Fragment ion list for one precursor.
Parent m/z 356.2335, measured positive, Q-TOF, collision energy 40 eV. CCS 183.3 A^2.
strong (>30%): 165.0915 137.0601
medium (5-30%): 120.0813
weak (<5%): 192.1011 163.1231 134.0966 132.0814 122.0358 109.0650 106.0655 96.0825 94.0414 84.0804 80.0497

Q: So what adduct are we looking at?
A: [M+H]+
Q: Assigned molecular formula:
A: C21H29N3O2
Q: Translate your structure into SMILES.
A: CCOc1cc(CNCC2CCN(C)C2c2cccnc2)ccc1OC
